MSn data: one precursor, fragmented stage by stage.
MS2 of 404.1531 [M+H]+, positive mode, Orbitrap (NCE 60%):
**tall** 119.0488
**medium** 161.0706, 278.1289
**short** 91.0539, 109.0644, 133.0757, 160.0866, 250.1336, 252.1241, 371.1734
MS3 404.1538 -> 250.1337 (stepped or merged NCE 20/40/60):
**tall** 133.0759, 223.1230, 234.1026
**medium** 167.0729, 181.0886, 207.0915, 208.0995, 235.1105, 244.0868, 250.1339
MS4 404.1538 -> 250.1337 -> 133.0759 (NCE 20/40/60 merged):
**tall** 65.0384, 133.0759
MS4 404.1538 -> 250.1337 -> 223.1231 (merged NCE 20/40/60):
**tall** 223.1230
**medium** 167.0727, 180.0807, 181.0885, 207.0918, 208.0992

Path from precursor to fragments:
C22H22N5OS+ -(C6H6N2OS)-> C16H16N3+ -(C8H7N)-> C8H9N2+
C22H22N5OS+ -(C6H6N2OS)-> C16H16N3+ -(CHN)-> C15H15N2+
{"formula": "C22H21N5OS", "smiles": "Cc1ccc(C(=O)Nc2ccc3c(c2)nc(CSc2nccc(C)n2)n3C)cc1"}
